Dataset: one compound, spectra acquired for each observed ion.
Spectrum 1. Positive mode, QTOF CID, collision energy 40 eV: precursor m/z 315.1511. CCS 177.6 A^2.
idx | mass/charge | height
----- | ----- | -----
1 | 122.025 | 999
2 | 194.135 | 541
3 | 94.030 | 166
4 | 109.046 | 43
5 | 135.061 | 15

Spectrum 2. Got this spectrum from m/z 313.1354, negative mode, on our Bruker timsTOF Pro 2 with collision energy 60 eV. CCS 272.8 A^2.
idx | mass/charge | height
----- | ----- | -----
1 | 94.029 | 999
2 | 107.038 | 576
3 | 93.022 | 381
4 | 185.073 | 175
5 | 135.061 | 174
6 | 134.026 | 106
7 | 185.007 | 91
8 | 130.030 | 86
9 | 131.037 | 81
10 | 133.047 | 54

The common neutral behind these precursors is 314.1438 from 315.1511 as [M+H]+; 314.1427 from 313.1354 as [M-H]-.
Q: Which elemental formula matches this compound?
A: C18H19FN2O2
Q: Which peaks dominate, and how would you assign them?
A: from the [M-H]- precursor, 135.061 C9H8F-; 134.026 C7H4NO2-; 133.047 C9H6F-; 94.029 C5H4NO-; 93.022 C5H3NO-
Q: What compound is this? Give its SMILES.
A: O=C(c1ccc[nH]c1=O)N1CCC(Cc2ccc(F)cc2)CC1
